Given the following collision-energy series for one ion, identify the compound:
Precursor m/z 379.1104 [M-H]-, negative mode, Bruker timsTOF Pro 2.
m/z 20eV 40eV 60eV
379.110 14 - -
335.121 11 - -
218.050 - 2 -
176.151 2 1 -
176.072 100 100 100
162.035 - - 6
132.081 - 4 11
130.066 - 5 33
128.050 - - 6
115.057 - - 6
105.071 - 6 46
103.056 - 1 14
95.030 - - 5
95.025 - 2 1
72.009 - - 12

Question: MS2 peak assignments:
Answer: 335.121 C20H16FN2O2-; 176.072 C10H10NO2-; 132.081 C9H10N-; 130.066 C9H8N-; 105.071 C8H9-; 103.056 C8H7-; 72.009 C2H2NO2-
Question: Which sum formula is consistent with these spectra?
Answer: C21H17FN2O4
Question: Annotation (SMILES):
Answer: O=C(O)C1Cc2ccccc2CN1C(=O)Cc1coc(-c2ccc(F)cc2)n1
